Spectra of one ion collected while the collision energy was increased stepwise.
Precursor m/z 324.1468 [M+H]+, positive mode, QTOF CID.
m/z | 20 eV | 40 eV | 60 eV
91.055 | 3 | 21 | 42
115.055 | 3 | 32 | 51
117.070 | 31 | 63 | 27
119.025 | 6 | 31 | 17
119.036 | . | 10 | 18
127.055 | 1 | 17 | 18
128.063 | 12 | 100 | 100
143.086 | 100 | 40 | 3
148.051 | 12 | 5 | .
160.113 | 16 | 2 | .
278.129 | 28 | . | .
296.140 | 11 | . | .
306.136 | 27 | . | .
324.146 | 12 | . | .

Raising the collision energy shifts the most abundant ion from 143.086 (C11H11+) to 128.063 (C10H8+).
Neutral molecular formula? C17H17N5O2
Structure, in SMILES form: O1C(CNC(=O)c2ccc3[nH]nnc3n2)CCC1c1ccccc1
Compound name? N-{[(2R,5S)-5-phenyloxolan-2-yl]methyl}-1H-[1,2,3]triazolo[4,5-b]pyridine-5-carboxamide
